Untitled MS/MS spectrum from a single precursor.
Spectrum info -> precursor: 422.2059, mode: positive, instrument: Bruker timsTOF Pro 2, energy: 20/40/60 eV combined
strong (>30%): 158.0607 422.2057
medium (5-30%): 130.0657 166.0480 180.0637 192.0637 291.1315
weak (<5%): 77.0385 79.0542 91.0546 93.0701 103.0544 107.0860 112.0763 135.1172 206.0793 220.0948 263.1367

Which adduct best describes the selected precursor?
[M+H]+
What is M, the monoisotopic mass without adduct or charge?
421.1977
Precursor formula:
C22H27F3N3O2+
Identify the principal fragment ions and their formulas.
180.0637 C7H9F3NO+, 166.0480 C6H7F3NO+, 130.0657 C9H8N+
Give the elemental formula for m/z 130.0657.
C9H8N+
How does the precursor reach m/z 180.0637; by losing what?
C15H18N2O
Indicative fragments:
77.0385 = phenyl
Best-fit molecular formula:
C22H26F3N3O2
How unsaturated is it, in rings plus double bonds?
10
Functional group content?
amide; benzene ring; indole; piperidine; trifluoromethyl
Proposed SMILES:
C1CC(C2CCN(C(=O)c3ccc4c(ccn4C)c3)CC2)CN(C(=O)C(F)(F)F)C1
